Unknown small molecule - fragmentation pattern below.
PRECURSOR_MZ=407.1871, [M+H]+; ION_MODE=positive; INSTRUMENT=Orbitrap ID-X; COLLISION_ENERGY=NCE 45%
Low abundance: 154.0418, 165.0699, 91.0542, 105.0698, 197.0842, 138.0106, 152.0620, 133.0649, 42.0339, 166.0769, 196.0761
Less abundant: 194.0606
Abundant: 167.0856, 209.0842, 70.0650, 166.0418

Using [M+H]+, the arithmetic 407.1871 - 1.0073 gives 406.1798 Da for M.
Elemental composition C25H27ClN2O (-3.4 ppm, RDBE 13), picked from 67 formulas within 5 ppm.
Taking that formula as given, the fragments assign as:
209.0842 C11H14ClN2+, loss of C14H14O
167.0856 C13H11+, loss of C12H17ClN2O
166.0418 C9H9ClN+, loss of C16H19NO
154.0418 C8H9ClN+, loss of C17H19NO
70.0650 C4H8N+, loss of C21H20ClNO
Give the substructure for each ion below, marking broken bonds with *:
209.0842 *CN1CCN(c2cccc(Cl)c2)CC1
167.0856 *C(c1ccccc1)c1ccccc1
Note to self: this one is OC(CN1CCN(c2cccc(Cl)c2)CC1)C(c1ccccc1)c1ccccc1, C25H27ClN2O.
